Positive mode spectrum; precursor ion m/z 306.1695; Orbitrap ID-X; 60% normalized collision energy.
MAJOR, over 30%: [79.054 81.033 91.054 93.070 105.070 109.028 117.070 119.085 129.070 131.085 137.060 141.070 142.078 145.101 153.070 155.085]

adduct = [M+NH4]+
fragments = 155.085 C12H11+, 129.070 C10H9+, 105.070 C8H9+, 91.054 C7H7+, 79.054 C6H7+
formula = C17H20O4
rdbe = 8
class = Prenol lipids / Terpene lactones
np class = Terpenoids / Sesquiterpenoids
name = Zaluzanin D
smiles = C=C1C(=O)OC2C1CCC(=C)C1CC(OC(C)=O)C(=C)C12
